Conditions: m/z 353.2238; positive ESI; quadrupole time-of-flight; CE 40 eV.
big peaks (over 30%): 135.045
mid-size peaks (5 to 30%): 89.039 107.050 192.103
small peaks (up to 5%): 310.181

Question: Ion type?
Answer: [M+H]+
Question: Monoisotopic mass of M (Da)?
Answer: 352.2151
Question: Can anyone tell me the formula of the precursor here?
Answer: C22H29N2O2+
Question: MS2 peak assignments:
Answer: 192.103 C11H14NO2+, 135.045 C8H7O2+, 107.050 C7H7O+, 89.039 C7H5+
Question: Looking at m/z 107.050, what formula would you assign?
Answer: C7H7O+
Question: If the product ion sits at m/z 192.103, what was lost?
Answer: C11H15N
Question: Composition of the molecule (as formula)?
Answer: C22H28N2O2
Question: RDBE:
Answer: 10
Question: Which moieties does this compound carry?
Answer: amide, alcohol, tertiary amine, benzene ring
Question: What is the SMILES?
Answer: c1(CCCN2CCCN(C(=O)c3cccc(CO)c3)CC2)ccccc1
Question: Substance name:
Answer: {3-[4-(3-phenylpropyl)-1,4-diazepane-1-carbonyl]phenyl}methanol
